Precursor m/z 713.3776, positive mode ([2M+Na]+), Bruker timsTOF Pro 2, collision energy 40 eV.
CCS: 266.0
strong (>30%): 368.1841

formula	C20H27NO4
